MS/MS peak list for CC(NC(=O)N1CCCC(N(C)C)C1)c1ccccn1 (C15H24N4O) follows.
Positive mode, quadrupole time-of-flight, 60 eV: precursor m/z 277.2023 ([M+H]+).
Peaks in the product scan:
strong (>30%): 78.0338 [C5H4N+] 106.0655 [C7H8N+]
medium (5-30%): 84.0808 [C5H10N+]
weak (<5%): 77.0388 [C6H5+] 79.0537 [C6H7+]
